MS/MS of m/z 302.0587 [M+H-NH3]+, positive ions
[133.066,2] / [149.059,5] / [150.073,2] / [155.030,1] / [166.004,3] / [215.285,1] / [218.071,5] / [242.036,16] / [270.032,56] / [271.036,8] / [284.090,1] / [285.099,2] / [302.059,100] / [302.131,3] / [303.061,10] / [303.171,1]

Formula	C16H15ClN2O3
Fragments	270.032 C15H9ClNO2+, 242.036 C14H9ClNO+, 166.004 C8H5ClNO+, 149.059 C9H9O2+
Smiles	COC(=O)c1cccc(CNc2cc(Cl)ccc2C(N)=O)c1
Instrument	Bruker timsTOF Pro 2
Collision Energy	20 eV
Ccs	171.8
